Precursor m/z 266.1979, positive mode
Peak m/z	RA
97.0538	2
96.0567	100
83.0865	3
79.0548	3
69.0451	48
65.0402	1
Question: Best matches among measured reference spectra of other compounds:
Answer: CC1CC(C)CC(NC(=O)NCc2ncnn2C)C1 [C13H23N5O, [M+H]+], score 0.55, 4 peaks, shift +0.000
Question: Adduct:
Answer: [M+H]+
Question: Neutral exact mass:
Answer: 265.1903
Question: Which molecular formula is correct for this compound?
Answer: C13H23N5O
Question: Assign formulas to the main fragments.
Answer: 96.0567 C4H6N3+, 69.0451 C3H5N2+
Question: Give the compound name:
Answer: 3-(3,3-dimethylcyclobutyl)-3-ethyl-1-[(1-methyl-1H-1,2,4-triazol-3-yl)methyl]urea
Question: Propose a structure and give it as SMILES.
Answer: CCN(C(=O)NCc1ncn(C)n1)C1CC(C)(C)C1
Question: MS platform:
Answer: Bruker timsTOF Pro 2
Question: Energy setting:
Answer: 60 eV
Question: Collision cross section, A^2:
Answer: 166.2
